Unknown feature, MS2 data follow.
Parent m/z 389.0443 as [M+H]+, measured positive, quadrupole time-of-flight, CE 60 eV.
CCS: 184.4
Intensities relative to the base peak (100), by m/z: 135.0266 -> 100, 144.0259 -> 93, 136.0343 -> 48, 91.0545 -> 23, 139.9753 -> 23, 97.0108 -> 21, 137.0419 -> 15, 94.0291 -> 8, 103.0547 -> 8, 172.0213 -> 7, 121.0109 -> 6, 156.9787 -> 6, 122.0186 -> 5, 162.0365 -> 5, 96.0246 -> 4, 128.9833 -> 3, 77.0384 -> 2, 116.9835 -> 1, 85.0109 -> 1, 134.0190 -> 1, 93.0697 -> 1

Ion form [M+H]+; neutral M computed as 389.0443 - 1.0073 = 388.0370.
Formula: C15H14F2N2O4S2, +1.9 ppm, RDBE 9 (one of 236 candidates at 10 ppm).
Major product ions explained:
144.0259 C6H4F2NO+, loss of C9H11NO3S2
139.9753 C6H4S2+, loss of C9H11F2N2O4
137.0419 C8H9S+, loss of C7H6F2N2O4S
136.0343 C8H8S+, loss of C7H7F2N2O4S
135.0266 C8H7S+, loss of C7H8F2N2O4S
97.0108 C5H5S+, loss of C10H10F2N2O4S
94.0291 C5H4NO+, loss of C10H11F2NO3S2
Explained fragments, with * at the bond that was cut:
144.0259 *c1ccc(OC(F)F)cn1
94.0291 *Oc1ccc(*)nc1
The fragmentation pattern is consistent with CC1CC(NC(=O)c2ccc(OC(F)F)cn2)c2ccsc2S1(=O)=O, formula C15H14F2N2O4S2.
